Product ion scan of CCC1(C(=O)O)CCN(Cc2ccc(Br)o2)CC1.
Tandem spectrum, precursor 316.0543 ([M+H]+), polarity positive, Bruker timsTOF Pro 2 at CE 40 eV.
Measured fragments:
strong (>30%): 158.9442 130.9494
medium (5-30%): 236.1284
CCS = 165.5
